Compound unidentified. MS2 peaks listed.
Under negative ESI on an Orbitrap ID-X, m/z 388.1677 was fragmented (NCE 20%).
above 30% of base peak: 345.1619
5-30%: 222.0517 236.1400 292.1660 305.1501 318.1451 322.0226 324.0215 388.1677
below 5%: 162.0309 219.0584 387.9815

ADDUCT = [M-H]-
NEUTRAL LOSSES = CHNO (isocyanic acid) to 345.1619
FORMULA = C17H25F2N3O5
SMILES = CCCC(CCC)C(=O)Nc1ccn(C2OC(CO)C(O)C2(F)F)c(=O)n1
